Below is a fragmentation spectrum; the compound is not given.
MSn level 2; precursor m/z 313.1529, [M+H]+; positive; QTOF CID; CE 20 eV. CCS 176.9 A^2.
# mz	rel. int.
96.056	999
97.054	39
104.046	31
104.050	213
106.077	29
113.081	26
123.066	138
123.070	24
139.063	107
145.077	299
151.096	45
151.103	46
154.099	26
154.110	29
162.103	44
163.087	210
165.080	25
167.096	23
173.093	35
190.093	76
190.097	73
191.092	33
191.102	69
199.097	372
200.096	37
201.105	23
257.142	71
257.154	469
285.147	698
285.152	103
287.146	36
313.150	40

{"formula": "C14H16N8O", "smiles": "Cc1nc(CNC(=O)C(C)n2nnc(-c3ccccc3)n2)n[nH]1", "name": "N-[(5-methyl-1H-1,2,4-triazol-3-yl)methyl]-2-(5-phenyl-2H-1,2,3,4-tetrazol-2-yl)propanamide"}
